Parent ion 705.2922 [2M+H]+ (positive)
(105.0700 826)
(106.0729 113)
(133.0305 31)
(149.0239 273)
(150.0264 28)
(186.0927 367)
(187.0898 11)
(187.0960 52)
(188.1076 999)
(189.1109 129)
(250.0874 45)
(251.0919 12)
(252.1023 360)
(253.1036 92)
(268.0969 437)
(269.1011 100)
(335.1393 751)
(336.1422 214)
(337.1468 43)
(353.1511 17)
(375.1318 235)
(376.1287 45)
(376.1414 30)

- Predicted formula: C20H20N2O4
- Formula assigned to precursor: C40H41N4O8+
- Enter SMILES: O=C(O)c1cccc(C(=O)NCc2cccc(CN3CCCC3=O)c2)c1
- Instrument: Bruker timsTOF Pro 2
- CE: 60 eV
- CCS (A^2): 256.0
